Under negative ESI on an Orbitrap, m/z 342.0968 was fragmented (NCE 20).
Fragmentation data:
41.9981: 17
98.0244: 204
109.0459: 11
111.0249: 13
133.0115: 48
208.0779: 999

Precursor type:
[M-H]-
Neutral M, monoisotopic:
343.1042
Fragmentation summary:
208.0779 C11H11FNO2-; 133.0115 C8H5S-; 98.0244 C4H4NO2-
Which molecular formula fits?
C19H18FNO2S
What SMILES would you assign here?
CC(O)(CNC(=O)Cc1ccc(F)cc1)c1cc2ccccc2s1
Give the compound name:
N-[2-(1-benzothiophen-2-yl)-2-hydroxypropyl]-2-(4-fluorophenyl)acetamide
